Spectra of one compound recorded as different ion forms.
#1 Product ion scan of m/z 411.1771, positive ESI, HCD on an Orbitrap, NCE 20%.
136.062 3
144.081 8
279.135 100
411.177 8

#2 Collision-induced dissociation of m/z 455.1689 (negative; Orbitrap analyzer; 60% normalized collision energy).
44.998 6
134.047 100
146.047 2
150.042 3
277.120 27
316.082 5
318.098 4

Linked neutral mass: 410.1698 from 411.1771 as [M+H]+, 410.1707 from 455.1689 as [M+HCOO]-
formula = C20H22N6O4
fragments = from the [M+HCOO]- precursor, 134.047 C5H4N5-
smiles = OCC1OC(n2cnc3c(NCCc4c[nH]c5ccccc45)ncnc32)C(O)C1O
name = A2AR-agonist-1
